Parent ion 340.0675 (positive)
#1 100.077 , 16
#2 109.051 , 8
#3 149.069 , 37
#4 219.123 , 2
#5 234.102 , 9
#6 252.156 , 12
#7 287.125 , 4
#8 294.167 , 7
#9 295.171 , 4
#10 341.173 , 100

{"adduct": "[M+H]+", "candidate_formulas": "C9H16F3NO7S (+0.8 ppm), C15H17NO4S2 (+1.0 ppm), C8H14F4N3O5P (-1.5 ppm), C10H18ClF3NO4P (-3.5 ppm), C12H16ClF2N3O2S (-5.2 ppm); 94 CHNOPSFCl formulas within 10 ppm", "formula": "C15H17NO4S2", "smiles": "CCc1ccc(S(=O)(=O)NCC(C(=O)O)c2ccccc2)s1", "instrument": "Bruker timsTOF Pro 2", "collision_energy": "20 eV", "ccs": "186.5"}
